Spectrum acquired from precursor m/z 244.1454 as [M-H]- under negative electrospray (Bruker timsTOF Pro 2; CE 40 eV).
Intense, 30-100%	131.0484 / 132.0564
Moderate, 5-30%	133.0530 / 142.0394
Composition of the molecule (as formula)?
C14H19N3O
Putative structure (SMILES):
CC1OCCC1CCNc1nc2ccccc2[nH]1
